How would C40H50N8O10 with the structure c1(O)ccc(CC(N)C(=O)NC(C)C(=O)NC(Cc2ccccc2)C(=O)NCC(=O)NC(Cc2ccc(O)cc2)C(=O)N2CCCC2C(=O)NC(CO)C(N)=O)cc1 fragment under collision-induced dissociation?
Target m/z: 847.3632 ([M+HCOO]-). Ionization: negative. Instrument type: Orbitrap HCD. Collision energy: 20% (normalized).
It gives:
233.0926:8[C12H13N2O3-] 250.1201:8[C12H16N3O3-] 380.1632:8 437.1813:33 771.3456:100[C39H47N8O9-] 783.3437:24[C40H47N8O9-] 801.3553:93[C40H49N8O10-]
